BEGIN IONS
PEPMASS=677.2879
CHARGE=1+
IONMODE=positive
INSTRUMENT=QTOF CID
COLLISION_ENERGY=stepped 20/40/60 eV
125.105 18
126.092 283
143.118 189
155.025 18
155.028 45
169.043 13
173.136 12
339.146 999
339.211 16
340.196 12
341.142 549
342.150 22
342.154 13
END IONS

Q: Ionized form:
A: [2M+H]+
Q: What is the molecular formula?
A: C17H23ClN2O3
Q: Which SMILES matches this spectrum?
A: C(=O)(CCc1ccc(OC)c(Cl)c1)N1CCC(CC(N)=O)CC1
